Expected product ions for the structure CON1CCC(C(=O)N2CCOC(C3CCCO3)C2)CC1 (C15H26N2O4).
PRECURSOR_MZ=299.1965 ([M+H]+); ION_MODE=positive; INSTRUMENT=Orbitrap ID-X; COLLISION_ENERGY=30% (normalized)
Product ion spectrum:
small: m/z 74.060 [C3H8NO+] 84.081 [C5H10N+] 154.086 [C8H12NO2+] 156.102 [C8H14NO2+]
medium: m/z 112.076 [C6H10NO+] 142.086 [C7H12NO2+] 158.118 [C8H16NO2+] 197.129 [C10H17N2O2+] 212.129 [C11H18NO3+] 267.171 [C14H23N2O3+] 299.197 [C15H27N2O4+]
large: m/z 82.065 [C5H8N+]
